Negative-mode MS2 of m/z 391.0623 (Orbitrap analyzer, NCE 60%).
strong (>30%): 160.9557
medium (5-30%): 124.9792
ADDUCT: [M-H]-
FORMULA: C19H18Cl2N2O3
SMILES: c1cc(NC(=O)COc2ccc(Cl)cc2Cl)cc(N2CCCCC2=O)c1
